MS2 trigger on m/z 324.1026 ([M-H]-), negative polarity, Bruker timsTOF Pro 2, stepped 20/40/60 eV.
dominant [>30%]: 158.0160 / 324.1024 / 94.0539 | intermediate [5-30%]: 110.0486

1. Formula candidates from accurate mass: C12H13F2N7O2 (0.0 ppm), C14H19N3O4S (+0.8 ppm), C14H17ClFN5O (-2.1 ppm), C12H24NO5PS (-4.3 ppm), C13H24ClNO4S (-4.9 ppm); 56 CHNOPSFCl formulas within 10 ppm
2. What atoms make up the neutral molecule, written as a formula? C14H19N3O4S
3. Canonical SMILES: COc1ccc(N(C)S(=O)(=O)c2c(C)n[nH]c2C)c(OC)c1
4. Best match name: N-(2,4-dimethoxyphenyl)-N,3,5-trimethyl-1H-pyrazole-4-sulfonamide
